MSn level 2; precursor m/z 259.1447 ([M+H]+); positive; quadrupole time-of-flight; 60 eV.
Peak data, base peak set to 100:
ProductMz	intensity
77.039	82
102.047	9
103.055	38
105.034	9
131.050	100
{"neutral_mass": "258.1368", "precursor_ion": "C15H19N2O2+", "fragments": "131.050 C9H7O+; 103.055 C8H7+; 77.039 C6H5+", "diagnostic_ions": "77.039 = phenyl", "formula": "C15H18N2O2", "rdbe": "8", "groups": "amide; tertiary amine; benzene ring; pyrrolidine; furan", "smiles": "c1cccc2cc(CN3CC(C)C(C(N)=O)C3)oc12", "name": "(3S,4S)-1-[(1-benzofuran-2-yl)methyl]-4-methylpyrrolidine-3-carboxamide"}
